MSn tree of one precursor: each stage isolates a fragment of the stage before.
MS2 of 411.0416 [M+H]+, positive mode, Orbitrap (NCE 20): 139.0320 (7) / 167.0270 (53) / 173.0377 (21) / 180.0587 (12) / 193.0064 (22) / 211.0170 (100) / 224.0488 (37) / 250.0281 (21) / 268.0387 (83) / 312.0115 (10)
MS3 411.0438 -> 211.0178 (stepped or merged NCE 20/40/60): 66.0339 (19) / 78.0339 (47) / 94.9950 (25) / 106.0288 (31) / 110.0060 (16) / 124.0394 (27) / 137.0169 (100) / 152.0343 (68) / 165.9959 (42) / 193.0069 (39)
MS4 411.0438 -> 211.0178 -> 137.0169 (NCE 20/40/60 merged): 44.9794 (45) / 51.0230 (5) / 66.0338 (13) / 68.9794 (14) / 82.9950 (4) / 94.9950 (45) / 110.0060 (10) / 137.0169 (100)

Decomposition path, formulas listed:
C15H15N4O6S2+ -(C7H8N2O3S)-> C8H7N2O3S+ -(C2H2O3)-> C6H5N2S+
What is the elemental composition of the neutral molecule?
C15H14N4O6S2
Molecule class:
Lactams / Beta lactams
Canonical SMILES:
C1(NC(=O)C(=CCC(=O)O)c2csc(N)n2)C(=O)N2C(C(=O)O)=CCSC12
Can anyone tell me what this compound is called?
ceftibuten
